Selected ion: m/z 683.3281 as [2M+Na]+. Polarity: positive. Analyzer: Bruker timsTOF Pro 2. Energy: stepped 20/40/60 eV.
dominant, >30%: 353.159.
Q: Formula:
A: C17H22N4O3
